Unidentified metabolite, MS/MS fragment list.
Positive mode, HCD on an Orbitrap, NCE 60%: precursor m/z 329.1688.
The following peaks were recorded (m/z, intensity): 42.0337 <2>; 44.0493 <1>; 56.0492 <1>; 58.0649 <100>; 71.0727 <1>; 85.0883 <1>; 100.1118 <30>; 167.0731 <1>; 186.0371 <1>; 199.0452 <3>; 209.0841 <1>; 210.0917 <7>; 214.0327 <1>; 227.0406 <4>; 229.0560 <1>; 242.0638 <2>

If [M+H]+ is correct, the neutral compound is 329.1688 - 1.0073 = 328.1615 Da.
19 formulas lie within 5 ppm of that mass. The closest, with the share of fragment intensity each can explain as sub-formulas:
C11H26ClFN6S +0.9 ppm, 94%
C13H23F3N2O4 +1.6 ppm, 94%
C19H24N2OS +1.8 ppm, 100%
C11H20N8O4 +2.4 ppm, 94%
C11H28N4O3S2 +3.8 ppm, 100%
Equal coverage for C19H24N2OS and C11H28N4O3S2 in the MS/MS; the formula we report is C19H24N2OS (+1.8 ppm, RDBE 9).
Consistent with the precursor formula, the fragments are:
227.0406 C13H9NOS+, loss of C6H16N
210.0917 C14H12NO+, loss of C5H13NS
100.1118 C6H14N+, loss of C13H11NOS
58.0649 C3H8N+, loss of C16H17NOS; dimethyliminium
Cleaved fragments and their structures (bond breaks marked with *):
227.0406 *N1c2ccccc2Sc2ccc(OC)cc21
100.1118 *CC(C)CN(C)C
58.0649 *CN(C)C
Compound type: Benzothiazines / Phenothiazines
What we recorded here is Levomepromazine, with formula C19H24N2OS and SMILES COc1ccc2c(c1)N(CC(C)CN(C)C)c1ccccc1S2.
